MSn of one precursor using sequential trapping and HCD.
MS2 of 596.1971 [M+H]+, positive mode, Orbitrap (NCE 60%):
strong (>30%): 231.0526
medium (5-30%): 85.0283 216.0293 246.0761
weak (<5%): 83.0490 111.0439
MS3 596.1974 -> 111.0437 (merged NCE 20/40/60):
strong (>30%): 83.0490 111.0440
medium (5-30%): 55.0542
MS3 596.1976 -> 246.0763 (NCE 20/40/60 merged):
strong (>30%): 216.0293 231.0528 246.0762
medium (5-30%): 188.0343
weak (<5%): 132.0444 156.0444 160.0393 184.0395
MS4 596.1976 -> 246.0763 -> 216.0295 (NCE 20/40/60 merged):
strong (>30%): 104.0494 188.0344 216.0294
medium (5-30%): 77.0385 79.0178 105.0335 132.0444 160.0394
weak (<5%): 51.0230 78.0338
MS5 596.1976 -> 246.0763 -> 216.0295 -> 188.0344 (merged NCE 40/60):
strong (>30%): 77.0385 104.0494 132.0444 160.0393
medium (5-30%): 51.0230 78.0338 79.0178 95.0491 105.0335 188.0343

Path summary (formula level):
C27H34NO14+ -(C21H27NO12)-> C6H7O2+
C27H34NO14+ -(C14H22O10)-> C13H12NO4+ -(C2H6)-> C11H6NO4+ -(CO)-> C10H6NO3+
Question: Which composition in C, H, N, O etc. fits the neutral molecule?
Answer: C27H33NO14
Question: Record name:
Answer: Haplosidine
Question: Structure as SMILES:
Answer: COc1c2ccoc2nc2c(OC)c(OC3OC(C)C(O)C(OC4OC(CO)C(O)C(O)C4O)C3OC(C)=O)ccc12
